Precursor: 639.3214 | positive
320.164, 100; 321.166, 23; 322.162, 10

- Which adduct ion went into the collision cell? [2M+H]+
- What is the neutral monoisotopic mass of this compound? 319.1566
- Based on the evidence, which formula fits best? C13H25N3O4S
- Report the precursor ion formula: C26H51N6O8S2+
- Instrument: Bruker timsTOF Pro 2
- CE: 20 eV
- Collision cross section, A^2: 234.6
